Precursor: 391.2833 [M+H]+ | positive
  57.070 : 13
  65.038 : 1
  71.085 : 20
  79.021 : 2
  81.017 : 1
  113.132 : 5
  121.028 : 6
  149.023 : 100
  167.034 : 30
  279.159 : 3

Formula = C24H38O4
Precursor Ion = C24H39O4+
Fragments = 279.159 C16H23O4+; 167.034 C8H7O4+; 149.023 C8H5O3+; 121.028 C7H5O2+; 113.132 C8H17+; 71.085 C5H11+; 57.070 C4H9+
Diagnostic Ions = 57.070 = butyl cation
Rdbe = 6
Class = Benzenoids / Benzene and substituted derivatives
Smiles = CCCCCCCCOC(=O)c1ccccc1C(=O)OCCCCCCCC
Name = Dioctyl phthalate
Instrument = Orbitrap ID-X
Collision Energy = merged NCE 15/20/60
